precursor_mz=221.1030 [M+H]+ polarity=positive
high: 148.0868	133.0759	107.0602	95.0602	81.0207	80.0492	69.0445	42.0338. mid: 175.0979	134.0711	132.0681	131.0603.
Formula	C10H12N4O2
Fragments	107.0602 C6H7N2+, 80.0492 C5H6N+, 69.0445 C3H5N2+
Smiles	Cc1cnn(-c2c(C(=O)O)c(C)nn2C)c1
Instrument	Orbitrap ID-X
Collision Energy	NCE 60%
